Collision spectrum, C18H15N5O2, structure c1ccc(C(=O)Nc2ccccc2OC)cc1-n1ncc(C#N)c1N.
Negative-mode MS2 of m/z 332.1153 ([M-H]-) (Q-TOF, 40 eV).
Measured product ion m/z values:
No.	m/z	int	label
1	90.0104	34	C4N3-
2	91.0183	3	C6H3O-
3	107.0369	100	C4H3N4-
4	108.0450	3	C6H6NO-
5	134.0252	61	C7H4NO2-
6	180.0445	10	C12H6NO-
7	182.0588	7
8	183.0684	9	C10H7N4-
9	298.0746	20	C17H8N5O-
10	300.0891	3	C17H10N5O-
11	316.0848	29	C17H10N5O2-
